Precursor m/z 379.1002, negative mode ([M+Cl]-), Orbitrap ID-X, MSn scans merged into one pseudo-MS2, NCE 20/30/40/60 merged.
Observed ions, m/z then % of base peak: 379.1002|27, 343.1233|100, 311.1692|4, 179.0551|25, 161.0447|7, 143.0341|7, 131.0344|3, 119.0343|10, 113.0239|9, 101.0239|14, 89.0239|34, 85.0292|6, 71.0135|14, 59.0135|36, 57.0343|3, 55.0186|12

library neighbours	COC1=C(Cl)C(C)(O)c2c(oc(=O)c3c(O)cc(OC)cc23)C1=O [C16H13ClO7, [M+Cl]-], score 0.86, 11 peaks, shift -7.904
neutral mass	344.1319
formula	C12H24O11
precursor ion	C12H24ClO11-
neutral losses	ClH (hydrogen chloride) to 343.1233
class	Lipids and lipid-like molecules > Fatty Acyls > Fatty acyl glycosides
smiles	OCC(O)C(O)C(OC1OC(CO)C(O)C(O)C1O)C(O)CO
